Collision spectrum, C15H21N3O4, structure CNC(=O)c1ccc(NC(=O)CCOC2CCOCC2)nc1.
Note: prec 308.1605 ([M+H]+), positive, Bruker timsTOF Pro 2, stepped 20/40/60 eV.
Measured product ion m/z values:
<pre>
mz 152.083 abund 1.000
mz 308.161 abund 0.499
mz 206.093 abund 0.486
mz 224.103 abund 0.312
mz 121.040 abund 0.260
mz 164.083 abund 0.184
mz 135.056 abund 0.105
mz 188.083 abund 0.104
mz 85.065 abund 0.058
mz 78.034 abund 0.055
mz 178.062 abund 0.053
mz 95.061 abund 0.044
</pre>
Ion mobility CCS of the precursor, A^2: 174.6
